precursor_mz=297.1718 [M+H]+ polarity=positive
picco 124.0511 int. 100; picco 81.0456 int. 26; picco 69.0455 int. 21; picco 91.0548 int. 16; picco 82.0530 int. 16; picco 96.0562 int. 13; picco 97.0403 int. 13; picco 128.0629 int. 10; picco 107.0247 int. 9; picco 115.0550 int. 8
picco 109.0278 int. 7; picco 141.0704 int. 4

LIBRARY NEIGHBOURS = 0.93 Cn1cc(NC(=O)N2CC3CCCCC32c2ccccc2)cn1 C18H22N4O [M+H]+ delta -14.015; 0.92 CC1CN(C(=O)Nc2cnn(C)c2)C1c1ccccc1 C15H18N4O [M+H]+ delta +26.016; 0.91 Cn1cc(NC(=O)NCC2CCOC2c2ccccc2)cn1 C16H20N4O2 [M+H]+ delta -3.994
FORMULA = C17H20N4O
PRECURSOR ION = C17H21N4O+
FRAGMENTS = 128.0629 C10H8+; 124.0511 C5H6N3O+; 107.0247 C5H3N2O+; 96.0562 C4H6N3+; 91.0548 C7H7+; 82.0530 C4H6N2+; 81.0456 C4H5N2+; 69.0455 C3H5N2+
RDBE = 10
SMILES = Cn1cc(NC(=O)N2CC3(CCC3)C2c2ccccc2)cn1
NAME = N-(1-methyl-1H-pyrazol-4-yl)-1-phenyl-2-azaspiro[3.3]heptane-2-carboxamide
INSTRUMENT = Bruker timsTOF Pro 2
COLLISION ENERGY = 60 eV
CCS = 179.0
